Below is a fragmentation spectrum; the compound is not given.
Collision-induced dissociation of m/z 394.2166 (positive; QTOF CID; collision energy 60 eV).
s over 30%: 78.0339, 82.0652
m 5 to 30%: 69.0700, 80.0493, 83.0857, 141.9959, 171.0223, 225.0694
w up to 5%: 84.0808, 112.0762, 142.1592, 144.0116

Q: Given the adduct [M+H]+, what is the neutral mass? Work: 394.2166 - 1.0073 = 393.2093 Da.
Exam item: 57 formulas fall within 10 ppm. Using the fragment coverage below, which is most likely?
C20H31N3O3S +1.8 ppm, 100%
C14H32N7O2PS +4.4 ppm, 100%
C13H28FN9O2S +5.7 ppm, 100%
Tied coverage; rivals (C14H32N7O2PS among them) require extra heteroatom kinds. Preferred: C20H31N3O3S, +1.8 ppm, RDBE 7.
Fragment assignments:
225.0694 C10H13N2O2S+, loss of C10H19NO
171.0223 C6H7N2O2S+, loss of C14H25NO
142.1592 C9H20N+, loss of C11H12N2O3S
141.9959 C5H4NO2S+, loss of C15H28N2O
83.0857 C6H11+, loss of C14H21N3O3S
82.0652 C5H8N+, loss of C15H24N2O3S
80.0493 C5H6N+, loss of C15H26N2O3S
78.0339 C5H4N+, loss of C15H28N2O3S
69.0700 C5H9+, loss of C15H23N3O3S
With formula C20H31N3O3S, the structure that explains the spectrum is CCC(C)(C)C1CCCN1C(=O)C1CCN(S(=O)(=O)c2cccnc2)CC1.
